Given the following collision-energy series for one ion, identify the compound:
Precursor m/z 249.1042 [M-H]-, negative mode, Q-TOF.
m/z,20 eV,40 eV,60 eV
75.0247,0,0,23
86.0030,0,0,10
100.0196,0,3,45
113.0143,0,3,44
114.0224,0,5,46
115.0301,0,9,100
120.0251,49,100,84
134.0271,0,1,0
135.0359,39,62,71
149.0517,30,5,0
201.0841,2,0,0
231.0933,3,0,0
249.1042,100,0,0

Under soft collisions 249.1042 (C13H14FN2O2-) leads; under hard collisions 115.0301 (C7H3N2-) leads.
Fragments: 149.0517 C8H6FN2-, 135.0359 C7H4FN2-, 120.0251 C7H3FN-, 115.0301 C7H3N2-, 114.0224 C7H2N2-, 113.0143 C7HN2-, 100.0196 C7H2N-
Formula: C13H15FN2O2
Smiles: c1(C#N)c(F)cccc1NCC1(O)CCOCC1
